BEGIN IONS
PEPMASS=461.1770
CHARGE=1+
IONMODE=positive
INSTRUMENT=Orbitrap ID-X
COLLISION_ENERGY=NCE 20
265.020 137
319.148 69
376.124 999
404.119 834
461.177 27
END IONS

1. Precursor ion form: [M+H]+
2. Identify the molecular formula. C23H29ClN4O2S
3. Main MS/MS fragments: 404.119 C20H23ClN3O2S+; 376.124 C19H23ClN3OS+; 319.148 C17H23N2O2S+; 265.020 C12H10ClN2OS+
4. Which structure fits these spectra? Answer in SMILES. Cc1ncc(Cl)cc1NCc1ccc(C(=O)NC(CC2CCCC2)C(=O)NC2CC2)s1
